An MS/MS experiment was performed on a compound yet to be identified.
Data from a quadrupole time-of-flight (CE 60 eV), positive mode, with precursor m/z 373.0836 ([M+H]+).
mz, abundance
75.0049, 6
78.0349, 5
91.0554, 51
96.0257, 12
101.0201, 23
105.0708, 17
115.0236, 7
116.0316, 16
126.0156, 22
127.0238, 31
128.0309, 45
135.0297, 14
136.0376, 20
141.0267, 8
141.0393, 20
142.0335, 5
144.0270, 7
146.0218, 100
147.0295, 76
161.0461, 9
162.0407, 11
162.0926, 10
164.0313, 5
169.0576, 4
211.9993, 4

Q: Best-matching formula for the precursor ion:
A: C16H16F3N2O3S+
Q: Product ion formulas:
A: 211.9993 C6H5F3NO2S+; 146.0218 C6H3F3N+; 128.0309 C6H4F2N+
Q: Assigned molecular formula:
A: C16H15F3N2O3S
Q: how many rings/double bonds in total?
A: 9
Q: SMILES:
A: O=S(=O)(c1ccc(C(F)(F)F)nc1)N1CCOCC1c1ccccc1
